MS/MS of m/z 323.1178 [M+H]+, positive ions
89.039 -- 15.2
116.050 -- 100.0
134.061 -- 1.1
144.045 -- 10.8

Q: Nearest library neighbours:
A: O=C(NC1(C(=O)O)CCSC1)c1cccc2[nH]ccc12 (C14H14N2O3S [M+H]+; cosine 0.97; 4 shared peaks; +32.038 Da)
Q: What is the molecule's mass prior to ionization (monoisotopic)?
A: 322.1100
Q: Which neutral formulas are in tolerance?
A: C15H24Cl2O3 (+0.8 ppm), C14H18N4O3S (+1.7 ppm), C12H20F2N4S2 (+2.4 ppm), C10H20F2O9 (+9.3 ppm), C12H17F3N4OS (+9.3 ppm); 60 CHNOPSFCl formulas within 10 ppm
Q: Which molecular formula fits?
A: C14H18N4O3S
Q: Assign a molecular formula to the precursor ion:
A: C14H19N4O3S+
Q: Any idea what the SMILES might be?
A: CNS(=O)(=O)N1CCN(C(=O)c2cccc3cc[nH]c23)CC1
Q: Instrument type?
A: Bruker timsTOF Pro 2
Q: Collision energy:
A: 60 eV
Q: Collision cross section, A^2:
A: 243.7
